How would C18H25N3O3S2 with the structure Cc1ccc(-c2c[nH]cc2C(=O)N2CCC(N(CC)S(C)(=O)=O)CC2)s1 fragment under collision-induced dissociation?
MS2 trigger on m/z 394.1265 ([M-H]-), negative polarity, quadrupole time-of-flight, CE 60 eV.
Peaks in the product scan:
93.996 0.053 CH4NO2S-; 107.004 0.261 C2H5NO2S-; 122.027 0.454 C3H8NO2S-; 128.051 0.029; 161.031 0.036 C9H7NS-; 162.038 0.145 C9H8NS-; 174.038 0.026; 183.055 0.028; 185.073 0.055; 187.032 0.026 C10H7N2S-; 188.017 0.062; 199.088 0.023 C12H11N2O-; 217.044 0.134 C11H9N2OS-; 231.060 1.000 C12H11N2OS-; 233.075 0.020 C12H13N2OS-; 243.060 0.022 C13H11N2OS-; 271.091 0.152 C15H15N2OS-; 300.118 0.237 C16H18N3OS-; 314.133 0.077 C17H20N3OS-
